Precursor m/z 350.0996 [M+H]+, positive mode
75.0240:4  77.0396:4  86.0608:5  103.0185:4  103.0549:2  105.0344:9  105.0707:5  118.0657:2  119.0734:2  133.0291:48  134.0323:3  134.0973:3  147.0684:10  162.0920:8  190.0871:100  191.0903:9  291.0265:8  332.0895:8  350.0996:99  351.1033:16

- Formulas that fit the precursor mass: C16H19N3O2S2 (+1.3 ppm), C12H19ClF3NO5 (+5.6 ppm), C11H17FN5O5P (-8.0 ppm), C9H24N3O5PS2 (+8.1 ppm); 95 CHNOPSFCl formulas within 10 ppm
- What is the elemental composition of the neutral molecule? C16H19N3O2S2
- Main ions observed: 332.0895 C16H18N3OS2+; 291.0265 C13H11N2O2S2+; 190.0871 C11H12NO2+; 162.0920 C10H12NO+; 147.0684 C9H9NO+; 133.0291 C8H5O2+; 105.0344 C7H5O+; 86.0608 C4H8NO+
- Sum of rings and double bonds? 9
- Structure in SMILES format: CCN(C)C(=O)c1cccc(C(=O)Nc2nc(C)c(SC)s2)c1
- Instrument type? Bruker timsTOF Pro 2
- Collision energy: stepped 20/40/60 eV
- Collision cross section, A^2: 191.5
